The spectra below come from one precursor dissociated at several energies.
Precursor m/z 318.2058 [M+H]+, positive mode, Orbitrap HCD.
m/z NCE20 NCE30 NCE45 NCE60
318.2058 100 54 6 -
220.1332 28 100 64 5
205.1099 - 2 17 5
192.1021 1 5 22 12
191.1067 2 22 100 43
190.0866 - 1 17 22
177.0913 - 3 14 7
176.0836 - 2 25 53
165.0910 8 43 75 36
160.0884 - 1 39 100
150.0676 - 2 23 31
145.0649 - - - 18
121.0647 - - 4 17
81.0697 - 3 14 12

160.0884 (C11H12O+) becomes the base peak at high energy, while 318.2058 (C19H28NO3+) holds that role at low energy.
1. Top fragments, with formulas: 220.1332 C13H18NO2+; 205.1099 C12H15NO2+; 192.1021 C11H14NO2+; 191.1067 C12H15O2+; 190.0866 C11H12NO2+; 177.0913 C11H13O2+; 176.0836 C11H12O2+; 165.0910 C10H13O2+
2. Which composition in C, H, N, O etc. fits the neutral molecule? C19H27NO3
3. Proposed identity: Tetrabenazine
4. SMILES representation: COc1cc2c(cc1OC)C1CC(=O)C(CC(C)C)CN1CC2
